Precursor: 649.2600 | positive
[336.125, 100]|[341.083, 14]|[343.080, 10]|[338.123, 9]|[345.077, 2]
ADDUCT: [2M+Na]+
FORMULA: C15H23NO4S
PRECURSOR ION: C30H46N2NaO8S2+
FRAGMENTS: 336.125 C15H23NNaO4S+
INSTRUMENT: Bruker timsTOF Pro 2
COLLISION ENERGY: 20 eV
CCS: 258.0
